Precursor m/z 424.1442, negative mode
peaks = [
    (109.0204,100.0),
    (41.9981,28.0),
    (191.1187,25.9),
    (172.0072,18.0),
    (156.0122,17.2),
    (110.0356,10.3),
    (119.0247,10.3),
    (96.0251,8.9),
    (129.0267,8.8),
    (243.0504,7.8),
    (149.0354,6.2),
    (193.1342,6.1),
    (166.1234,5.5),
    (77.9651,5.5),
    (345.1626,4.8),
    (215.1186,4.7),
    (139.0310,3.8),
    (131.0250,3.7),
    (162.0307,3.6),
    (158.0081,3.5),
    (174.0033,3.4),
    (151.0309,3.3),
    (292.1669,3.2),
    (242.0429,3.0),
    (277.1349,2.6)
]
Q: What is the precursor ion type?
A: [M+Cl]-
Q: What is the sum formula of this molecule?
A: C17H25F2N3O5
Q: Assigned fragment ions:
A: 345.1626 C16H23F2N2O4-, 149.0354 C7H5N2O2-, 139.0310 C6H4FN2O-, 131.0250 C7H3N2O-, 129.0267 C5H3F2N2-, 119.0247 C6H3N2O-, 110.0356 C4H4N3O-, 41.9981 CNO-
Q: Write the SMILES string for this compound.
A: CCCC(CCC)C(=O)Nc1ccn(C2OC(CO)C(O)C2(F)F)c(=O)n1
Q: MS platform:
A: Orbitrap ID-X
Q: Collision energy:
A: 60% (normalized)
